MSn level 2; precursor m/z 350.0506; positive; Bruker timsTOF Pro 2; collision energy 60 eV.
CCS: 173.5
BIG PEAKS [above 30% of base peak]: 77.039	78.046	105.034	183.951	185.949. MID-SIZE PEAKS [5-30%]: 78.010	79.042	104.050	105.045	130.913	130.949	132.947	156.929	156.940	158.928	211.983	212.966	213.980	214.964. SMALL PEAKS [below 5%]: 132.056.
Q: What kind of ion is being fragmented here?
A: [M+H]+
Q: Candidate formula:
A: C15H16BrN3O2
Q: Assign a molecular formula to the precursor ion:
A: C15H17BrN3O2+
Q: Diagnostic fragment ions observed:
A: 77.039 = phenyl
Q: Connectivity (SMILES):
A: O=C(NCCOc1ccccc1)c1[nH]nc(C2CC2)c1Br
